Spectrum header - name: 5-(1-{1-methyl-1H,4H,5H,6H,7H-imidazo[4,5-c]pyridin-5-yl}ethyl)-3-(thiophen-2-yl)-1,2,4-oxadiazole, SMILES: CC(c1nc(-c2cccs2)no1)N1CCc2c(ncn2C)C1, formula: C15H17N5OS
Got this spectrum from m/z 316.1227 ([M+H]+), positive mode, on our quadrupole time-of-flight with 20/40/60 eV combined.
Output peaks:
<94.0531, 41> [C5H6N2+], <109.0767, 403> [C6H9N2+], <121.0768, 37> [C7H9N2+], <123.0924, 62> [C7H11N2+], <137.0176, 67> [C6H5N2S+], <164.1190, 1000> [C9H14N3+], <316.1228, 128> [C15H18N5OS+]
